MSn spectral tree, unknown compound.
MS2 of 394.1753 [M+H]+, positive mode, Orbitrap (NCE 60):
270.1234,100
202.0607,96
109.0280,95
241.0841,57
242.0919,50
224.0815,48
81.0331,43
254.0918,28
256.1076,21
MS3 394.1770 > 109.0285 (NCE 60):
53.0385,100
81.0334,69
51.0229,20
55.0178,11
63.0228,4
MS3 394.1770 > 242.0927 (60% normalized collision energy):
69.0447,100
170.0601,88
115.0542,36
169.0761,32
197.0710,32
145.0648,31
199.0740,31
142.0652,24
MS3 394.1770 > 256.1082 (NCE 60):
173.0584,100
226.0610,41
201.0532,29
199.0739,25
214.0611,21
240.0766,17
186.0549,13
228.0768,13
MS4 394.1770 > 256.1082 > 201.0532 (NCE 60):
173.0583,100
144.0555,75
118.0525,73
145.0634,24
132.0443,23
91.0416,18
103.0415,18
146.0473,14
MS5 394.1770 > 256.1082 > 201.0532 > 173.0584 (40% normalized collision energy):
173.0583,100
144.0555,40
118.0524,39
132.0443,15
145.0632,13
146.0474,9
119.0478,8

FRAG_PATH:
C22H24N3O4+ -(C16H19N3O2)-> C6H5O2+
C22H24N3O4+ -(C9H12O2)-> C13H12N3O2+
C22H24N3O4+ -(C8H10O2)-> C14H14N3O2+ -(C4H7)-> C10H7N3O2+ -(CO)-> C9H7N3O+
- Give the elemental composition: C22H23N3O4
- Putative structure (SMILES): c1nc(N)nc(-c2ccc(OCC(=C)C)cc2O)c1Oc1ccccc1OCC
